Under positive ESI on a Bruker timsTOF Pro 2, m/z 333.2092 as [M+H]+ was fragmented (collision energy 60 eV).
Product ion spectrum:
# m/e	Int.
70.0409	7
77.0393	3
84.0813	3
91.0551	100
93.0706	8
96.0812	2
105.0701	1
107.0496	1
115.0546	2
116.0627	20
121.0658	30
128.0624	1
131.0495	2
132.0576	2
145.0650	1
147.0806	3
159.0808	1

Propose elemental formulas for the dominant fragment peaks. 147.0806 C10H11O+; 121.0658 C8H9O+; 116.0627 C4H7FN3+; 84.0813 C5H10N+; 70.0409 C2H4N3+
Proposed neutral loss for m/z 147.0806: C8H15FN4
What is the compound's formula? C18H25FN4O
What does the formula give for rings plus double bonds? 8
Structure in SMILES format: C1CC(C)CN(Cc2ncnn2CCF)C1c1ccccc1OC
